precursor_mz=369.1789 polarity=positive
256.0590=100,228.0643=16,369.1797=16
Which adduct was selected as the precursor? [M+H]+
Q: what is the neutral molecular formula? C19H23F3N2O2
Report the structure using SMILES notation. CC1(C)CCCN(C(=O)c2cc(N3CCCC3=O)cc(C(F)(F)F)c2)C1
MS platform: Bruker timsTOF Pro 2
Which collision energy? 40 eV
Collision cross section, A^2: 187.9
